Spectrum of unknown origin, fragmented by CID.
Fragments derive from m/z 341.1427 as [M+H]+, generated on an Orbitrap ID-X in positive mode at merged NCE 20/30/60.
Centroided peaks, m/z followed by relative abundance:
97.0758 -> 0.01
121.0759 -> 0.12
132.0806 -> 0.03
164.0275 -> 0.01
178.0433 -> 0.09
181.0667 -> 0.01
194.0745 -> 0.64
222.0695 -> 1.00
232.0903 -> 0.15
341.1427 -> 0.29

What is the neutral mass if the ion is [M+H]+? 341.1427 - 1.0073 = 340.1354 Da.
Taking C18H20N4OS from the 29 candidates at 5 ppm (-1.1 ppm error, RDBE 11).
Fragment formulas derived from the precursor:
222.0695 C10H12N3OS+, loss of C8H9N
194.0745 C9H12N3S+, loss of C9H9NO
178.0433 C8H8N3S+, loss of C10H13NO
Fragment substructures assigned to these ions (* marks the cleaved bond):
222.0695 *C(=O)CSc1cc(N2CCCC2)ncn1
194.0745 *CSc1cc(N2CCCC2)ncn1
178.0433 *Sc1cc(N2CCCC2)ncn1
Final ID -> O=C(CSc1cc(N2CCCC2)ncn1)N1CCc2ccccc21 | C18H20N4OS
